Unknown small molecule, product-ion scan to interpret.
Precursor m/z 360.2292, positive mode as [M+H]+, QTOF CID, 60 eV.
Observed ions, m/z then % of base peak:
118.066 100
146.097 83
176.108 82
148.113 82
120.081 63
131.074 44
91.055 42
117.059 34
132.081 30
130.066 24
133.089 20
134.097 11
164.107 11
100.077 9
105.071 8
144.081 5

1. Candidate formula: C20H29N3O3
2. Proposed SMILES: CC1(C2CC2)CN(C(=O)NCc2ccccc2N2CCOCC2)CCO1
3. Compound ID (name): 2-cyclopropyl-2-methyl-N-{[2-(morpholin-4-yl)phenyl]methyl}morpholine-4-carboxamide
